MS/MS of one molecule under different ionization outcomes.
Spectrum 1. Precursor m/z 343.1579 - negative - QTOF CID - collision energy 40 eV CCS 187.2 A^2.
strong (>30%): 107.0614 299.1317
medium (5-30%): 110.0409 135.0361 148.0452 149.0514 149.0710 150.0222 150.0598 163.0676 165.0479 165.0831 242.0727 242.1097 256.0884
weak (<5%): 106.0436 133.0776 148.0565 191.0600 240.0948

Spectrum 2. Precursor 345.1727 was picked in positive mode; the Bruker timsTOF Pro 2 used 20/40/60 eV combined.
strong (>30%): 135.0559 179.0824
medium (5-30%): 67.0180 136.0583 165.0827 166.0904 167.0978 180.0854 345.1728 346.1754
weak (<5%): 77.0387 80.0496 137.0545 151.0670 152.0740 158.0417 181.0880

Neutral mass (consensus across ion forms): 344.1652 from 343.1579 as [M-H]-, 344.1654 from 345.1727 as [M+H]+
FORMULA	C18H21FN4O2
FRAGMENTS	from the [M-H]- precursor, 299.1317 C16H16FN4O-, 165.0831 C9H10FN2-, 165.0479 C8H6FN2O-, 163.0676 C9H8FN2-, 107.0614 C6H7N2-
SMILES	c1(F)ccc2c(c1)N(C)CCN2C(=O)c1n[nH]c2c1CC(C)OC2C
